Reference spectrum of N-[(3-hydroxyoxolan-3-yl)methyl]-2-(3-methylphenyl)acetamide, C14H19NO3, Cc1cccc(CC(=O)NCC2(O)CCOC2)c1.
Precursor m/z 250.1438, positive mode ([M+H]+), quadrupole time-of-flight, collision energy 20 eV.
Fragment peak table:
dominant, >30% at m/z 83.0499	105.0704.
intermediate, 5-30% at m/z 82.0659	100.0764	118.0867	134.0970	232.1336	250.1441.
CCS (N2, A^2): 158.0
